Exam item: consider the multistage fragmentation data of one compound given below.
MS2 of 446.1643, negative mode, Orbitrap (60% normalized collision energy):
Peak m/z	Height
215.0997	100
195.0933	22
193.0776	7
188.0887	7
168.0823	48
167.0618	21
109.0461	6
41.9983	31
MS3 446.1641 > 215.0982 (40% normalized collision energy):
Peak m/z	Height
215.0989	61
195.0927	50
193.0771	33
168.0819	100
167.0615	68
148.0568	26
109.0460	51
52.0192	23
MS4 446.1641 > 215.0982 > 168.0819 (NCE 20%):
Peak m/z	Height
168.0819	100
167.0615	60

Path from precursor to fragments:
C24H21FN5O3- -(C11H9N3O3)-> C13H12FN2- -(CH2FN)-> C12H10N-
Question: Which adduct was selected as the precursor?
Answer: [M-H]-
Question: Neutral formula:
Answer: C24H22FN5O3
Question: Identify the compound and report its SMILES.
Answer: Cc1ccc(-n2nc(C(=O)Nc3cccc(C4(C)NC(=O)NC4=O)c3)c3c2CCC3)c(F)c1
